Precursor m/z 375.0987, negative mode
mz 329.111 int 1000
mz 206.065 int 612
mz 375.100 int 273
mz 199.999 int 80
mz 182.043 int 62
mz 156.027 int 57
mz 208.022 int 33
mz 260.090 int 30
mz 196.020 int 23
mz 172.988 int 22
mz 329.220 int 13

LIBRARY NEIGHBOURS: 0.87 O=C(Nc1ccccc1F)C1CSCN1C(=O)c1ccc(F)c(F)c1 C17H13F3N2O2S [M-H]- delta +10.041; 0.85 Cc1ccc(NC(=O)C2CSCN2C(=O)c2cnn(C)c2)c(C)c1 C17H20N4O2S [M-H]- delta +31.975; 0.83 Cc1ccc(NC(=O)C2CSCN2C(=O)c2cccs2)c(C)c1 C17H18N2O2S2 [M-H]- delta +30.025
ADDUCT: [M-H]-
FORMULA: C19H18F2N2O2S
SMILES: c1(F)cc(F)cc(C(=O)N2CSCC2C(=O)Nc2ccc(C)cc2C)c1
INSTRUMENT: Bruker timsTOF Pro 2
COLLISION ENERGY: 20 eV
CCS: 186.5
